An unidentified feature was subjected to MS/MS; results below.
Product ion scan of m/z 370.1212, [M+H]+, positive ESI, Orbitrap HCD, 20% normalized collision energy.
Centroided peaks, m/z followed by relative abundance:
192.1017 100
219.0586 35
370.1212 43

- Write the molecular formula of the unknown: C19H19N3O3S
- Molecular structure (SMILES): O=C(COc1ccccc1)NCCCn1nc(-c2cccs2)ccc1=O
